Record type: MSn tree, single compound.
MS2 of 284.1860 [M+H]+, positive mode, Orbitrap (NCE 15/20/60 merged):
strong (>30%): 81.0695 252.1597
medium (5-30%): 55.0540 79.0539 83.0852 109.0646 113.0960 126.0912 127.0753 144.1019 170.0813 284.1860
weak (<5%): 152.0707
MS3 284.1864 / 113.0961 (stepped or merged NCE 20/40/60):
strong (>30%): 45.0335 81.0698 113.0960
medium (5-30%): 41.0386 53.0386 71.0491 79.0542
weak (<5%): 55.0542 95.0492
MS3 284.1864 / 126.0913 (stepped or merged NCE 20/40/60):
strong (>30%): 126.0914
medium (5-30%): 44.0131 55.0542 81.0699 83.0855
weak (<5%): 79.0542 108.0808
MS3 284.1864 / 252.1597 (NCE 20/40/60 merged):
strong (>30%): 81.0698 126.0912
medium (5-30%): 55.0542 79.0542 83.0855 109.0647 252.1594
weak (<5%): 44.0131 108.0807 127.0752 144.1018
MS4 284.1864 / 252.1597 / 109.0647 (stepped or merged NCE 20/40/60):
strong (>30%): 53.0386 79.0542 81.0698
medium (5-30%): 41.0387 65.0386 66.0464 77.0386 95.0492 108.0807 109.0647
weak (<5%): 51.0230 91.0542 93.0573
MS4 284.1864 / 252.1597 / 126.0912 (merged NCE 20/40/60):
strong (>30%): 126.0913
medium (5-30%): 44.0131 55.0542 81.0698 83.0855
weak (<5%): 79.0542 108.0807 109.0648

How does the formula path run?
C15H26NO4+, minus C8H13NO3 gives C7H13O+
C15H26NO4+, minus C8H14O3 gives C7H12NO+
C15H26NO4+, minus CH4O gives C14H22NO3+, minus C7H13NO2 gives C7H9O+
C15H26NO4+, minus CH4O gives C14H22NO3+, minus C7H10O2 gives C7H12NO+
formula: C15H25NO4
smiles: COC1(C(=O)NC2CCC(C(=O)O)CC2)CCCCC1
